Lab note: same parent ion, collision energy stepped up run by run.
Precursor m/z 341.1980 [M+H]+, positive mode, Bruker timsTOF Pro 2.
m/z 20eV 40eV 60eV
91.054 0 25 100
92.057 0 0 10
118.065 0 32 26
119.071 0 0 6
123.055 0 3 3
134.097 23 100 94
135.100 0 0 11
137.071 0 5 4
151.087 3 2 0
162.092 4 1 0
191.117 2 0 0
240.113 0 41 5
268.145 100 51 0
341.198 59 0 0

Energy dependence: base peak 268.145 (C16H18N3O+) at low CE -> 91.054 (C7H7+) at high CE.
Q: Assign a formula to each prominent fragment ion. 268.145 C16H18N3O+; 240.113 C14H14N3O+; 134.097 C9H12N+; 118.065 C8H8N+; 91.054 C7H7+. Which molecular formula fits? C19H24N4O2. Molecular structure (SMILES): C1CN(C(C(=O)N(C)C)c2ccccc2)Cc2c1ncnc2OCC. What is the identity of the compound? 2-{4-ethoxy-5H,6H,7H,8H-pyrido[4,3-d]pyrimidin-6-yl}-N,N-dimethyl-2-phenylacetamide.
